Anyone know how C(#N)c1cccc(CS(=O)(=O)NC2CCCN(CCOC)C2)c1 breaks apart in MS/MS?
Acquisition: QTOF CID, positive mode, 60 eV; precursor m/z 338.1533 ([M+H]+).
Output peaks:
[
68.0496 Th, 0.11 <C4H6N+>;
69.0573 Th, 0.11 <C4H7N+>;
70.0653 Th, 0.16 <C4H8N+>;
80.0499 Th, 0.08 <C5H6N+>;
82.0653 Th, 0.35 <C5H8N+>;
84.0811 Th, 0.48 <C5H10N+>;
89.0385 Th, 0.43 <C7H5+>;
94.0658 Th, 0.04 <C6H8N+>;
96.0808 Th, 0.41 <C6H10N+>;
97.0764 Th, 0.07 <C5H9N2+>;
98.0969 Th, 0.06 <C6H12N+>;
110.0966 Th, 0.16 <C7H12N+>;
111.0917 Th, 0.08 <C6H11N2+>;
113.1075 Th, 0.28 <C6H13N2+>;
116.0498 Th, 1.00 <C8H6N+>;
142.1228 Th, 0.06 <C8H16NO+>
]
Collision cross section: 175.2
